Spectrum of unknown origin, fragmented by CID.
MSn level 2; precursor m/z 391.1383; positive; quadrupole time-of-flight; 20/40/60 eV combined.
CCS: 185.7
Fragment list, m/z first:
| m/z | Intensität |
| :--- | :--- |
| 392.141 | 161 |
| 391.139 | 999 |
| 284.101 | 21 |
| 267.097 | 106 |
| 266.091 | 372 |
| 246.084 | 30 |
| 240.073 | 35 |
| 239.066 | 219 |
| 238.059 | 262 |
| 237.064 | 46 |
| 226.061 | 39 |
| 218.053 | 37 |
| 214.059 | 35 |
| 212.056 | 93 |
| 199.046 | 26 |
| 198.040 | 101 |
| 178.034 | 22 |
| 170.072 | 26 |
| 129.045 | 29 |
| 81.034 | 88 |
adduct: [M+H]+
neutral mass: 390.1304
precursor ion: C19H18F3N4O2+
formula: C19H17F3N4O2
rdbe: 12
smiles: c12ccccc1c(N1CCCC1C(=O)NCc1ccco1)nc(C(F)(F)F)n2
